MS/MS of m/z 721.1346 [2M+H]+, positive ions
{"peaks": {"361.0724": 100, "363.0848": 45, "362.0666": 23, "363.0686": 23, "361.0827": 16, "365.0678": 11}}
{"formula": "C15H18Cl2N2O4", "precursor_ion": "C30H37Cl4N4O8+", "instrument": "Bruker timsTOF Pro 2", "collision_energy": "20 eV", "ccs": "243.5"}
